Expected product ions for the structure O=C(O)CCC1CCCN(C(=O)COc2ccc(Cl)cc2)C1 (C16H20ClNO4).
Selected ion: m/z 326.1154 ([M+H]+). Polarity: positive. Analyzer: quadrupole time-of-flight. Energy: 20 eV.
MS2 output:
|peak_mz|Height|label|
|---:|---:|---:|
|126.092|2|C7H12NO+|
|140.108|9|C8H14NO+|
|141.011|11|C7H6ClO+|
|199.121|2|C10H17NO3+|
|264.079|3|C14H15ClNO2+|
|280.111|100|C15H19ClNO2+|
|308.106|5|C16H19ClNO3+|
|326.115|42|C16H21ClNO4+|
Ion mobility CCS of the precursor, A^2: 177.5
